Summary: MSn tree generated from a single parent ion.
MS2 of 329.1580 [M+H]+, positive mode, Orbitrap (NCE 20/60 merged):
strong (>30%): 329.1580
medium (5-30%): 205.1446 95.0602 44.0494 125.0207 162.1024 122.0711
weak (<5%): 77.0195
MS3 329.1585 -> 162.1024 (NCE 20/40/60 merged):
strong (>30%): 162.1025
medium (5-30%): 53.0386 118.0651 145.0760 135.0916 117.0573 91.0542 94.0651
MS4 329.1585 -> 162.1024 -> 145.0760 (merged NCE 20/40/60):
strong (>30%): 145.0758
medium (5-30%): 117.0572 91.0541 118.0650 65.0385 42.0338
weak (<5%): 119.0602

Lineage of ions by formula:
C15H20F3N4O+ -(C6H8F3NO)-> C9H12N3+ -(H3N)-> C9H9N2+
FORMULA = C15H19F3N4O
SMILES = Cc1cc(N2CC3CN(C(=O)CCC(F)(F)F)CC3C2)ncn1
